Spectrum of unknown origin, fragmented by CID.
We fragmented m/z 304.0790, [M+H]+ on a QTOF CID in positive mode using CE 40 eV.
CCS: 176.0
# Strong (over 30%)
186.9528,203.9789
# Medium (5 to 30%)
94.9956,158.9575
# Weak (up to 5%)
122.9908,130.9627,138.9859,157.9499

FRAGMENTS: 203.9789 C6H6NO3S2+, 186.9528 C6H3O3S2+, 158.9575 C5H3O2S2+, 122.9908 C6H3OS+, 94.9956 C5H3S+
FORMULA: C11H17N3O3S2
RDBE: 5
GROUPS: amide, secondary amine, sulfonamide, pyrrolidine, thiophene
SMILES: C1(N(C)C(=O)c2cc(S(N)(=O)=O)c(C)s2)CCNC1
